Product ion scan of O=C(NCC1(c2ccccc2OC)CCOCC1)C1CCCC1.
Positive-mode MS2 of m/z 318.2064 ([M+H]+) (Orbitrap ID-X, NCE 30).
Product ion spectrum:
69.0697 100 C5H9+
97.0646 77 C6H9O+
114.0912 93 C6H12NO+
121.0646 26 C8H9O+
159.0803 29 C11H11O+
161.0959 19 C11H13O+
175.1117 23 C12H15O+
187.1116 66 C13H15O+
205.1222 59 C13H17O2+
210.1488 36 C12H20NO2+
222.1490 28 C13H20NO2+
318.2061 28 C19H28NO3+
